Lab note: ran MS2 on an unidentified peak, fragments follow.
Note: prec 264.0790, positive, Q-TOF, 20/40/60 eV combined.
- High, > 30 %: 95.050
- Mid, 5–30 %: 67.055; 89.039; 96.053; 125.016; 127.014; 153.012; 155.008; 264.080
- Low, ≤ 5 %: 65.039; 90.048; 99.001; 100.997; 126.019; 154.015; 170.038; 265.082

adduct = [M+H-H2O]+
neutral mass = 281.0819
fragments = 153.012 C8H6ClO+, 125.016 C7H6Cl+, 95.050 C6H7O+
diagnostic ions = 125.016 = chlorobenzyl
formula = C14H16ClNO3
rdbe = 7
name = 2-(3-chloro-5-methylbenzamido)cyclopentane-1-carboxylic acid
smiles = Cc1cc(Cl)cc(C(=O)NC2CCCC2C(=O)O)c1
